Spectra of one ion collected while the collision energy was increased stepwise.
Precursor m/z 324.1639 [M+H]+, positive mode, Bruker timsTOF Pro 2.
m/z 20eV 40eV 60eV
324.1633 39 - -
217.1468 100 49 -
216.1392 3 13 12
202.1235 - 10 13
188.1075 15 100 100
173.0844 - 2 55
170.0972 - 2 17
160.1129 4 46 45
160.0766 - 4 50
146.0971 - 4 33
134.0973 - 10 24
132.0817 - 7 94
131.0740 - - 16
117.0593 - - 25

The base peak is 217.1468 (C14H19NO+) when the collision energy is low and 188.1075 (C12H14NO+) when it is high.
1. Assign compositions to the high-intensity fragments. 217.1468 C14H19NO+; 216.1392 C14H18NO+; 202.1235 C13H16NO+; 188.1075 C12H14NO+; 173.0844 C11H11NO+; 170.0972 C12H12N+; 160.1129 C11H14N+; 160.0766 C10H10NO+
2. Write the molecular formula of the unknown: C17H25NO3S
3. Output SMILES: CCc1cccc2c1N(C(=O)C(C)S(=O)(=O)C(C)C)CCC2
4. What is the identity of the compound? 1-(8-ethyl-1,2,3,4-tetrahydroquinolin-1-yl)-2-(propane-2-sulfonyl)propan-1-one
